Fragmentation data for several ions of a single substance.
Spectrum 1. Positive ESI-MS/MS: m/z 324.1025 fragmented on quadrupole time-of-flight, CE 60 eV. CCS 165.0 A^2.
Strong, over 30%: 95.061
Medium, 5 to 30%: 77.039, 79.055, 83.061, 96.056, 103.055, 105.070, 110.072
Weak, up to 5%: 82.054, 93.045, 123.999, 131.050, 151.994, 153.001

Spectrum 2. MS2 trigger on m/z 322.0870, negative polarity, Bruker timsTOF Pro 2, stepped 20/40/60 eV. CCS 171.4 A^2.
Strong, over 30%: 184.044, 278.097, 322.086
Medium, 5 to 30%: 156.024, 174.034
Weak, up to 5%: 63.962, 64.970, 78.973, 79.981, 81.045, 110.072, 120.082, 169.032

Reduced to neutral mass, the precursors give 323.0952 from 324.1025 as [M+H]+; 323.0943 from 322.0870 as [M-H]-.
1. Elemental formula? C14H17N3O4S
2. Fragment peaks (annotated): from the [M-H]- precursor, 278.097 C13H16N3O2S-, 184.044 C8H10NO2S-, 174.034 C5H8N3O2S-, 156.024 C5H6N3OS-, 78.973 HNO2S-
3. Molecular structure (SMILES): CCc1ccc(C(=O)O)cc1S(=O)(=O)NCc1cnn(C)c1
